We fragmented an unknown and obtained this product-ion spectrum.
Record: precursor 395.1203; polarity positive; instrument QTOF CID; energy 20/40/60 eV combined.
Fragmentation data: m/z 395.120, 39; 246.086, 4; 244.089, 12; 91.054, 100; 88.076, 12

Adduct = [M+H]+
Neutral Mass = 394.1118
Precursor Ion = C19H24ClN2O3S+
Fragments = 91.054 C7H7+, 88.076 C4H10NO+
Diagnostic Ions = 91.054 = benzyl/tropylium
Formula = C19H23ClN2O3S
Rdbe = 9
Groups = tertiary amine; sulfonamide; benzene ring; morpholine; aryl chloride
Smiles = O=S(=O)(Cc1ccccc1)NCC(c1ccccc1Cl)N1CCOCC1
